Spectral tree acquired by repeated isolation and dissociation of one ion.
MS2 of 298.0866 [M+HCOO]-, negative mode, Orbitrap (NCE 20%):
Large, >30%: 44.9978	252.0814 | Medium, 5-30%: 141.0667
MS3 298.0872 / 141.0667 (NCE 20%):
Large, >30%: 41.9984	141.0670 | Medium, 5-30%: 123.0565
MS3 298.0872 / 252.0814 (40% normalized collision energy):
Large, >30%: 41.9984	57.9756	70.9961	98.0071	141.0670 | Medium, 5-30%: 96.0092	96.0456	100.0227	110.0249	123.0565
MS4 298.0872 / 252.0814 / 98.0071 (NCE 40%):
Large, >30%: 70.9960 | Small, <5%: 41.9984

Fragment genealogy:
C12H16N3O4S-, minus C6H7NO2S gives C6H9N2O2-
C12H16N3O4S-, minus CH2O2 gives C11H14N3O2S-, minus C7H10N2O2 gives C4H4NS-
Formula	C11H15N3O2S
Smiles	Cc1ncsc1CNC(=O)C1CCNC(=O)C1
